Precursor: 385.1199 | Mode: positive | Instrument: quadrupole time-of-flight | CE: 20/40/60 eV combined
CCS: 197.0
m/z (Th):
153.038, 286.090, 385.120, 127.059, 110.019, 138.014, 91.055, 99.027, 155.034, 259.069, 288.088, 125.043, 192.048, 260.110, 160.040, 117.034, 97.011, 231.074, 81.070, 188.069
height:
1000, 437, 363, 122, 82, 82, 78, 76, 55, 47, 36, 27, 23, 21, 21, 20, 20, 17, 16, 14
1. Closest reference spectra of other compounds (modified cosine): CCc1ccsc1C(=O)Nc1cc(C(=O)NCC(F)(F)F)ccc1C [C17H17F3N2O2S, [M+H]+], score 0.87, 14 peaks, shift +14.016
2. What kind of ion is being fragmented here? [M+H]+
3. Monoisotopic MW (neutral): 384.1119
4. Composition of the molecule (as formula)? C18H19F3N2O2S
5. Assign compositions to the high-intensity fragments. 286.090 C16H16NO2S+, 259.069 C11H10F3N2O2+, 110.019 C3H3F3N+
6. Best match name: 5-ethyl-4-methyl-N-{2-methyl-5-[(2,2,2-trifluoroethyl)carbamoyl]phenyl}thiophene-2-carboxamide
7. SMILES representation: Cc1ccc(C(=O)NCC(F)(F)F)cc1NC(=O)c1cc(C)c(CC)s1
